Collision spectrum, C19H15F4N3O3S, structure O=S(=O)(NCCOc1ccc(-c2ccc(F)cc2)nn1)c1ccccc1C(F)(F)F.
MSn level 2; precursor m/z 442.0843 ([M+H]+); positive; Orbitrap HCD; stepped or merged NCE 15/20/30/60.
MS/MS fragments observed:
- +++ (30-100%): 145.0260,191.0615,252.0302
- ++ (5-30%): 186.0020,208.9880,442.0843
- + (0-5%): 130.0400,184.0064,212.0177,232.0239
